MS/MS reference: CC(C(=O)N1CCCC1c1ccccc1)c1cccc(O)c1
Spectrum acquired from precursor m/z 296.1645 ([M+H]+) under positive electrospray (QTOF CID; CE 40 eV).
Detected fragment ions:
+ (<5%) | 115.055 [C9H7+]
++ (5-30%) | 77.040 [C6H5+], 93.071 [C7H9+], 103.055 [C8H7+], 116.063 [C9H8+], 129.070 [C10H9+]
+++ (>30%) | 91.055 [C7H7+], 121.066 [C8H9O+], 131.086 [C10H11+]
Ion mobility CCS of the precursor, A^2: 169.9
